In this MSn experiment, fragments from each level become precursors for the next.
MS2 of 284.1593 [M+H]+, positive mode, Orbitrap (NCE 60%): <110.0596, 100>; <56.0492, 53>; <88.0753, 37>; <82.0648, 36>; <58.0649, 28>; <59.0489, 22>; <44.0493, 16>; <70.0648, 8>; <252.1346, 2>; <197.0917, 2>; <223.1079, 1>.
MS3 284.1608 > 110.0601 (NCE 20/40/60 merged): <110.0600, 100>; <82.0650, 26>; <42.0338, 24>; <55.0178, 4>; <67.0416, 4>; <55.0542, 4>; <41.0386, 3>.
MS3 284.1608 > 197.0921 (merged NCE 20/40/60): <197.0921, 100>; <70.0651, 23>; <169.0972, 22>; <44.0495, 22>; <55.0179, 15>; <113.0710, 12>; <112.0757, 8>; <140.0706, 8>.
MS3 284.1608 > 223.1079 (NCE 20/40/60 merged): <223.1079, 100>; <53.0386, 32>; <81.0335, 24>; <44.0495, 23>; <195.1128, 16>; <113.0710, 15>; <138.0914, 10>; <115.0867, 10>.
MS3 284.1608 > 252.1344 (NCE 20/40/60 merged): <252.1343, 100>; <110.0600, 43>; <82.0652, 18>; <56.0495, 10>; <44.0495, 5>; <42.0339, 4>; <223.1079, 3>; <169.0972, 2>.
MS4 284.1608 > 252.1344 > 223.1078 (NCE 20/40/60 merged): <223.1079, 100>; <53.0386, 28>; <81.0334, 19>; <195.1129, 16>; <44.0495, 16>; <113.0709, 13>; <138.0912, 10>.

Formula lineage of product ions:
C13H22N3O4+ -(C7H14N2O3)-> C6H8NO+
C13H22N3O4+ -(C4H9NO)-> C9H13N2O3+
C13H22N3O4+ -(C2H7NO)-> C11H15N2O3+
C13H22N3O4+ -(CH4O)-> C12H18N3O3+ -(CH3N)-> C11H15N2O3+
- Empirical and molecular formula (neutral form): C13H21N3O4
- Which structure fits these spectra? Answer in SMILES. COCCN1CC(C(=O)N2CCCNC(=O)C2)CC1=O
